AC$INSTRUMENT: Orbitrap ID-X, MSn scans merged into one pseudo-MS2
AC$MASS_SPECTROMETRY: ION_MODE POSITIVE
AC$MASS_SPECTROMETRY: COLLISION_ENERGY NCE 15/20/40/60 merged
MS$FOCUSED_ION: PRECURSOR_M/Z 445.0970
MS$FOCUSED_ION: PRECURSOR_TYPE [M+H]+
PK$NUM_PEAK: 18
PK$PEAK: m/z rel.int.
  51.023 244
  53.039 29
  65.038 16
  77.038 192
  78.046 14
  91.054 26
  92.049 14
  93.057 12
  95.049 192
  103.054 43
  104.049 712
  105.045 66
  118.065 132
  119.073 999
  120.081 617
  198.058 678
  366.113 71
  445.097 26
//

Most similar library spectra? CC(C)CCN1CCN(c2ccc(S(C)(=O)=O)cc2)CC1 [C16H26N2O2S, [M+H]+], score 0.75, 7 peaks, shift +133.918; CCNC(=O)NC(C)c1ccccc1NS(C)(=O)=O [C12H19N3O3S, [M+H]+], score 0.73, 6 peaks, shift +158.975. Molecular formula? C22H21ClN2O4S. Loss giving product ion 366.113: CH3O2S. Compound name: N-(5-chloro-2-phenoxyphenyl)-2-[(methylsulfonyl)anilino]propanamide. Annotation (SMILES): CC(C(=O)Nc1cc(Cl)ccc1Oc1ccccc1)N(c1ccccc1)S(C)(=O)=O.
